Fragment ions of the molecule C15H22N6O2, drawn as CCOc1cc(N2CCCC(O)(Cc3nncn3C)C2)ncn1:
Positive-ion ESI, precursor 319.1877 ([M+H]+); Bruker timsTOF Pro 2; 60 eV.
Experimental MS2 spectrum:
big peaks [> 30 %]	194.093 [C9H12N3O2+]; 149.072 [C8H9N2O+]; 96.082 [C6H10N+]
mid-size peaks [5–30 %]	190.098 [C10H12N3O+]; 124.051 [C5H6N3O+]; 167.082; 177.068; 150.056; 138.067 [C6H8N3O+]; 123.057 [C6H7N2O+]; 95.025 [C4H3N2O+]; 148.088 [C8H10N3+]; 121.077 [C7H9N2+]; 176.083 [C9H10N3O+]; 134.072 [C7H8N3+]; 79.030 [C4H3N2+]; 166.062
small peaks [≤ 5 %]	121.041 [C6H5N2O+]
